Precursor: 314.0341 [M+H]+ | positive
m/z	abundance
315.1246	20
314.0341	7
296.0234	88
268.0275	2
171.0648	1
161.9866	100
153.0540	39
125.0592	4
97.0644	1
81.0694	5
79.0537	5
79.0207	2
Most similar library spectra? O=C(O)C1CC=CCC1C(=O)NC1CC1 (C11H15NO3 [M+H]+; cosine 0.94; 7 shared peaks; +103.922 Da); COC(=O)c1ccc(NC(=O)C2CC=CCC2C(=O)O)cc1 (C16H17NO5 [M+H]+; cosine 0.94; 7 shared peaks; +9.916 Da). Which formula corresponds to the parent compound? C14H13Cl2NO3. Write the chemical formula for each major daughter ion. 296.0234 C14H12Cl2NO2+; 161.9866 C6H6Cl2N+; 153.0540 C8H9O3+. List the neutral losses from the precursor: H2O (water) to 296.0234. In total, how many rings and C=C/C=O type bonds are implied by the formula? 8. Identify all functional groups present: carboxylic acid, amide, benzene ring, aryl chloride. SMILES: O=C(O)C1CC=CCC1C(=O)Nc1cc(Cl)ccc1Cl. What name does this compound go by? 6-[(2,5-dichlorophenyl)carbamoyl]cyclohex-3-ene-1-carboxylic acid. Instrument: Orbitrap ID-X. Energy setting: NCE 15%.
